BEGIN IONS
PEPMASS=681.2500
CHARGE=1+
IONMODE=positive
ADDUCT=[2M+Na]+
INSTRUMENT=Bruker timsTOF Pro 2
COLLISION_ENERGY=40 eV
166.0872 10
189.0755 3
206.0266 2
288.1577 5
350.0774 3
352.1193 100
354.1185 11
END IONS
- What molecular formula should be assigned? C15H23NO5S
- Formula, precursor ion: C30H46N2NaO10S2+
- Fragment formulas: 352.1193 C15H23NNaO5S+, 166.0872 C9H12NO2+
- Substructures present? methoxy; aniline nitrogen; sulfonamide; benzene ring
- Propose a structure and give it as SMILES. COc1cc(C)c(NS(=O)(=O)CC(OC)C2CC2)cc1OC
